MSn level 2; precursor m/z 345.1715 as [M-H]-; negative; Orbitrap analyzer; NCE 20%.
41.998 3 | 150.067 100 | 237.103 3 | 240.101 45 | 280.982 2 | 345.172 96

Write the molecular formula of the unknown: C21H22N4O. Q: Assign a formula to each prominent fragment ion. 240.101 C13H12N4O-; 237.103 C15H13N2O-; 150.067 C7H8N3O-; 41.998 CNO-. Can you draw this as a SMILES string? Cc1ccc(CC(NC(=O)c2n[nH]c3c2CCC3)c2ccccn2)cc1.
